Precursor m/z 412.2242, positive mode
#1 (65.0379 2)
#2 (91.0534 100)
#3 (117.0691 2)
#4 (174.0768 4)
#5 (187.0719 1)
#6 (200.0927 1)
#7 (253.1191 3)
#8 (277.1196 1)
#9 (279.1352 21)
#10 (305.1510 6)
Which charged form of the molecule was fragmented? [M+H]+
Which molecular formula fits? C24H25N7
Assigned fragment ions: 305.1510 C17H17N6+; 279.1352 C15H15N6+; 253.1191 C13H13N6+; 174.0768 C8H8N5+
Compound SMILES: c1ccc(CNc2nc(N3CCN(Cc4ccccc4)CC3)nc3nccnc23)cc1
Instrument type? Orbitrap ID-X
Energy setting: 60% (normalized)
